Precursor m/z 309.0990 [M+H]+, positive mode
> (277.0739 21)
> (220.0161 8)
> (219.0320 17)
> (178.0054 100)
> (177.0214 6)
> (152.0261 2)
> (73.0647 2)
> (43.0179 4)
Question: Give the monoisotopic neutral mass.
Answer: 308.0928
Question: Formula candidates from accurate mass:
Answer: C8H14ClFN8O2 (+1.6 ppm), C15H17ClN2O3 (-3.4 ppm), C10H19F3O5S (+3.9 ppm); 27 CHNOPSFCl formulas within 5 ppm
Question: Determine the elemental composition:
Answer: C15H17ClN2O3
Question: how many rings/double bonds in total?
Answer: 8
Question: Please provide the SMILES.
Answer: COCC(C)NC(=O)c1c(-c2ccccc2Cl)noc1C
Question: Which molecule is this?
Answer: 3-(2-chlorophenyl)-N-(1-methoxypropan-2-yl)-5-methyl-1,2-oxazole-4-carboxamide
Question: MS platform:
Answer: Orbitrap ID-X
Question: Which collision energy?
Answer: 30% (normalized)
